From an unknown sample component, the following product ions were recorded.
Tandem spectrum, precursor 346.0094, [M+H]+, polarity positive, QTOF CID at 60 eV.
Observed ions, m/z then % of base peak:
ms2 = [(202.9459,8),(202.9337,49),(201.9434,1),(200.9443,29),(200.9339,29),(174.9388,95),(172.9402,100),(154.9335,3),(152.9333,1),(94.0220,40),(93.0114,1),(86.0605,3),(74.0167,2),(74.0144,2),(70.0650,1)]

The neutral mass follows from [M+H]+ as 346.0094 - 1.0073 = 345.0021 Da.
Elemental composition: C13H13BrFNO4, +2.7 ppm, RDBE 7.
Sub-formulas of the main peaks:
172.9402 C6H3BrF+, loss of C7H11NO4
94.0220 C6H3F+, loss of C7H11BrNO4
86.0605 C4H8NO+, loss of C9H6BrFO3
The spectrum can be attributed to 2-[4-(4-bromo-3-fluorobenzoyl)morpholin-2-yl]acetic acid, C13H13BrFNO4, c1cc(Br)c(F)cc1C(=O)N1CCOC(CC(=O)O)C1.
Caveat: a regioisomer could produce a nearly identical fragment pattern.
